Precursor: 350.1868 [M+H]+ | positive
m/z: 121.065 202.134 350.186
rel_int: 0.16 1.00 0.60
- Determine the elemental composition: C21H23N3O2
- Seeing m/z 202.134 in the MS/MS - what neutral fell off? C9H8O2
- Unsaturation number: 12
- Tentative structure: COc1ccccc1CC(=O)N1CCCN(c2ccccc2C#N)CC1
- Instrument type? Bruker timsTOF Pro 2
- Energy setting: 20 eV
- Collision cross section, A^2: 180.3
